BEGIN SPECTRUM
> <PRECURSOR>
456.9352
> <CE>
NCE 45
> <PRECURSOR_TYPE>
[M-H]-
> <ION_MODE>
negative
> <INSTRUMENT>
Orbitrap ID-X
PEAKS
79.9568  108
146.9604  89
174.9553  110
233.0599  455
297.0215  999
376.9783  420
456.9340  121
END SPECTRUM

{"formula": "C16H10O10S3", "neutral_losses": "O3S (sulfur trioxide) to 376.9783", "class": "Pyrenes", "smiles": "O=S(=O)(O)c1cc(O)c2ccc3c(S(=O)(=O)O)cc(S(=O)(=O)O)c4ccc1c2c34", "name": "8-Hydroxypyrene-1,3,6-trisulfonic acid"}
